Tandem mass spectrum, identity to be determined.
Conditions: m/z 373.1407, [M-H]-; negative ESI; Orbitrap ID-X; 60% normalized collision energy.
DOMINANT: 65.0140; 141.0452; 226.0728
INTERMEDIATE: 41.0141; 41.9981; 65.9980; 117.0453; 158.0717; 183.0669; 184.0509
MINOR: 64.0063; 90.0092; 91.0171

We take [M-H]-, so the intact neutral weighs 373.1407 + 1.0073 = 374.1480 Da.
The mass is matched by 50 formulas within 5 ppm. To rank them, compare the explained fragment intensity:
C20H18N6O2 -3.1 ppm, 100%
C11H20FN10O2P -3.4 ppm, 100%
C15H19ClN10 -0.8 ppm, 91%
Parsimony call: C20H18N6O2 (-3.1 ppm, RDBE 15) beats C11H20FN10O2P, which covers the fragments equally but needs more heteroatom kinds.
Identify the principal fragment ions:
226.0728 C11H8N5O-, loss of C9H9NO
183.0669 C10H7N4-, loss of C10H10N2O2
65.9980 C3NO-, loss of C17H17N5O
65.0140 C3HN2-, loss of C17H16N4O2
41.9981 CNO-, loss of C19H17N5O; cyanate
Fragment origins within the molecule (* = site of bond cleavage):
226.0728 *Nc1nc2c(cnn2-c2ccccc2)c(=O)[nH]1
Spectrum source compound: NC(=O)CC(Nc1nc2c(cnn2-c2ccccc2)c(=O)[nH]1)c1ccccc1, C20H18N6O2.
